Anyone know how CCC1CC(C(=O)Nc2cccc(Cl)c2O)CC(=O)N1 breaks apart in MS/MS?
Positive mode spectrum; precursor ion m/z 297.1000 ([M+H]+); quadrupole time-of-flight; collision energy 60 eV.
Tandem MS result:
#peak_mz  Int.  annotation
67.056  32  C5H7+
77.038  24  C6H5+
79.055  53  C6H7+
81.072  19
82.067  47  C5H8N+
92.052  30
93.057  34  C6H7N+
96.047  19
108.081  25  C7H10N+
110.061  20  C6H8NO+
114.011  100  C5H5ClN+
126.091  33  C7H12NO+
167.012  19
179.012  28
218.079  36  C12H12NO3+
